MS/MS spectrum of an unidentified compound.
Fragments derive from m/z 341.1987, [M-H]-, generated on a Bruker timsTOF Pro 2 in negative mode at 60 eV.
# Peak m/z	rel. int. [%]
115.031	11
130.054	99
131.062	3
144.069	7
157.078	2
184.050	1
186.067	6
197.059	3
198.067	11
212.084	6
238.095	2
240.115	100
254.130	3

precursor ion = C19H25N4O2-
fragments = 240.115 C14H14N3O-, 198.067 C11H8N3O-, 144.069 C9H8N2-, 130.054 C8H6N2-, 115.031 C7H3N2-
formula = C19H26N4O2
rdbe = 9
groups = amide; tertiary amine; benzene ring; piperidine; morpholine; imidazole
smiles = Cc1nc2cc(C(=O)N3CCCCC3CN3CCOCC3)ccc2[nH]1
